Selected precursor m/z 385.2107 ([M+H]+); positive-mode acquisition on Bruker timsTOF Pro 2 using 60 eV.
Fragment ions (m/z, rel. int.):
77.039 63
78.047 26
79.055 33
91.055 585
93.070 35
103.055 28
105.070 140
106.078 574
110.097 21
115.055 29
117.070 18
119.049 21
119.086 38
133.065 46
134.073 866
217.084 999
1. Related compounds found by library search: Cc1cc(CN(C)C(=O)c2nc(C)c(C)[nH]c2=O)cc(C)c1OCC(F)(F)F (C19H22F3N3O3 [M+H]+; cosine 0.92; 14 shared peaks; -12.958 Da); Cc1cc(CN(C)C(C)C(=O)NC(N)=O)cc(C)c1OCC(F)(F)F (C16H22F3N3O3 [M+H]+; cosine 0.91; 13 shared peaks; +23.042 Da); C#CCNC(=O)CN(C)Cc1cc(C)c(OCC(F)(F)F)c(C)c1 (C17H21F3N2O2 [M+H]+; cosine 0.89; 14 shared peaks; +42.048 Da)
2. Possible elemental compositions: C20H27F3N2O2 (+2.5 ppm), C20H30F2N2OS (-3.3 ppm), C16H30F2N2O6 (-9.8 ppm); 66 CHNOPSFCl formulas within 10 ppm
3. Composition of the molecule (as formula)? C20H27F3N2O2
4. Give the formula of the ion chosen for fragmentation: C20H28F3N2O2+
5. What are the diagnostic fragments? 91.055 = benzyl/tropylium
6. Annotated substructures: amide, primary amine, benzene ring, trifluoromethyl
7. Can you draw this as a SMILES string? c1(CN(C)C(=O)C2(N)CC3(CCC3)C2)cc(C)c(OCC(F)(F)F)c(C)c1
8. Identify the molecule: 2-amino-N-{[3,5-dimethyl-4-(2,2,2-trifluoroethoxy)phenyl]methyl}-N-methylspiro[3.3]heptane-2-carboxamide
